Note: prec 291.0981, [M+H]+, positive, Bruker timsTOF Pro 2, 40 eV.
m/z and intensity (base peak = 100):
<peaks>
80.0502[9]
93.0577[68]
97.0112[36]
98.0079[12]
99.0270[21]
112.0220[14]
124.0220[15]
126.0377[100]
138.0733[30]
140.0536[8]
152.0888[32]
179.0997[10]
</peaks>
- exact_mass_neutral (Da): 290.0901
- Precursor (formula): C12H17F2N2O2S+
- Annotate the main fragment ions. 152.0888 C6H12F2NO+, 138.0733 C5H10F2NO+, 126.0377 C6H8NS+, 97.0112 C5H5S+, 93.0577 C6H7N+
- Interpret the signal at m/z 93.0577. C6H7N+
- Neutral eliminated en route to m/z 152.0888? C6H5NOS
- Based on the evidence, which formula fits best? C12H16F2N2O2S
- Rings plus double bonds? 5
- Contained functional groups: lactam, tertiary amine, piperazine, thiophene
- Exam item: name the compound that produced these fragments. 4-[2-(2,2-difluoroethoxy)ethyl]-1-(thiophen-2-yl)piperazin-2-one
- Structure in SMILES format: O=C1CN(CCOCC(F)F)CCN1c1cccs1
